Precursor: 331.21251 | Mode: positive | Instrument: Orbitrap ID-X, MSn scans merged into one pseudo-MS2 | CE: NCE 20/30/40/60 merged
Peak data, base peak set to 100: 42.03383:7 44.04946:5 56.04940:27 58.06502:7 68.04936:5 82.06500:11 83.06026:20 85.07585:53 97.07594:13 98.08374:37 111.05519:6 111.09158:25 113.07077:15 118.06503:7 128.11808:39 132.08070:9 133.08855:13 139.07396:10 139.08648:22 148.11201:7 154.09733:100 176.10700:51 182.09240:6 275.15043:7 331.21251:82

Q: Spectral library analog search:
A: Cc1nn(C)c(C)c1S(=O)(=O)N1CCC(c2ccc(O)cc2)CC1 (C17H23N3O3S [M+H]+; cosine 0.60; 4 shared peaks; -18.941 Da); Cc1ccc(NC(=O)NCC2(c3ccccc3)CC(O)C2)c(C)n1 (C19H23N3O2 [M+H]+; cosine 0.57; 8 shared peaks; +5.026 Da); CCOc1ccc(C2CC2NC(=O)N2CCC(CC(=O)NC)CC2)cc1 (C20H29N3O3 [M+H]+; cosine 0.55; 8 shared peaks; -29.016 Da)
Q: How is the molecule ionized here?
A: [M+H]+
Q: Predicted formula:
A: C18H26N4O2
Q: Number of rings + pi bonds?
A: 8
Q: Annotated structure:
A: CC(C)(C)c1ccc(NC(=O)N2CC(N3CCNC(=O)C3)C2)cc1
